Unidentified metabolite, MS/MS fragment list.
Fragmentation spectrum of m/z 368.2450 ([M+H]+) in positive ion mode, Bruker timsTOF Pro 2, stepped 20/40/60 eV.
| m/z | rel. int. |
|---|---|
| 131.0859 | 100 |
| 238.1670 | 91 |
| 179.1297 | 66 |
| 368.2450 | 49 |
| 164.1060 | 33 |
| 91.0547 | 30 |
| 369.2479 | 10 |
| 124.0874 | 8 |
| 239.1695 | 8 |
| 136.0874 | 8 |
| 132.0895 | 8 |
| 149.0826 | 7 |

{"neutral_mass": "367.2372", "diagnostic_ions": "91.0547 = benzyl/tropylium", "formula": "C21H29N5O", "rdbe": "10", "smiles": "Cc1cc(N2CCN(CC(=O)N(C)C3CCCc4ccccc43)CC2)n[nH]1", "name": "N-methyl-2-[4-(5-methyl-1H-pyrazol-3-yl)piperazin-1-yl]-N-(1,2,3,4-tetrahydronaphthalen-1-yl)acetamide"}
